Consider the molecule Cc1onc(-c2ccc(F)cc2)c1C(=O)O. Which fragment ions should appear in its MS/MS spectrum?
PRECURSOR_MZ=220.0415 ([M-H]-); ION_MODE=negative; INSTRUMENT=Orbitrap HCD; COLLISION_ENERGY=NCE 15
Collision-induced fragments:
* [176.0509,999] (C10H7FNO-)
* [82.0293,376] (C4H4NO-)
* [134.0407,95] (C8H5FN-)
* [220.0409,77] (C11H7FNO3-)
* [111.0248,30]
* [121.0455,25]
